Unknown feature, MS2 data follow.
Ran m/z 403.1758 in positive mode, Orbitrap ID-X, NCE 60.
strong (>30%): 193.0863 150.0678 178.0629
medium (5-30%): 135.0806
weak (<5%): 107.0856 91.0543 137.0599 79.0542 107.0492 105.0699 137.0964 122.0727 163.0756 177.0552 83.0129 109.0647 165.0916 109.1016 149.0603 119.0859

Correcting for [M+H]+, the parent compound comes out at 403.1758 - 1.0073 = 402.1685 Da.
Candidates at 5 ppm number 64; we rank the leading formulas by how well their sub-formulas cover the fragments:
C19H27FO8 -1.2 ppm, 100%
C23H22N4O3 -1.7 ppm, 100%
C22H26O7 +1.7 ppm, 100%
Result: C22H26O7 (+1.7 ppm, RDBE 10). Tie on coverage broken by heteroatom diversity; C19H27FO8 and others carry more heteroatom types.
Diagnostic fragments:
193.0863 C11H13O3+, loss of C11H14O4
178.0629 C10H10O3+, loss of C12H17O4
150.0678 C9H10O2+, loss of C13H17O5
135.0806 C9H11O+, loss of C13H16O6
107.0856 C8H11+, loss of C14H16O7
Class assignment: Phenylpropanoids and polyketides > Depsides and depsidones
Taken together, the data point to COc1c(C)c(O)c(C)c(C)c1C(=O)Oc1c(C)c(C)c(C(=O)O)c(OC)c1C (C22H26O7).
